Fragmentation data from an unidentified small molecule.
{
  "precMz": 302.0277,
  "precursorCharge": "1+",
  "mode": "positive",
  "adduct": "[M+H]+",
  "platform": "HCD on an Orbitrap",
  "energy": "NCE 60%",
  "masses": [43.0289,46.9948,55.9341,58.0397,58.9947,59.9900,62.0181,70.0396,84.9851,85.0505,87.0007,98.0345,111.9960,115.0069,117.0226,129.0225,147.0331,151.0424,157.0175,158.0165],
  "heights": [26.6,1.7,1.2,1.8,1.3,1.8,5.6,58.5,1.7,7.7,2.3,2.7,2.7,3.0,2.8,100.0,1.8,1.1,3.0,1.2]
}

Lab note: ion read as [M+H]+, so M = 302.0277 - 1.0073 = 301.0204 Da.
Taking C10H9ClFN5OS from the 30 candidates at 5 ppm (+1.3 ppm error, RDBE 8).
Assign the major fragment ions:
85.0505 C2H5N4+, loss of C8H5ClFNOS
70.0396 C2H4N3+, loss of C8H6ClFN2OS
Interpreted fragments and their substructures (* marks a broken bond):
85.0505 *c1n[nH]c(N)n1
70.0396 *c1n[nH]c(*)n1
To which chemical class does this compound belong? Benzenoids > Benzene and substituted derivatives > Anilides
Best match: Nc1nc(SCC(=O)Nc2ccc(F)c(Cl)c2)n[nH]1 [C10H9ClFN5OS]
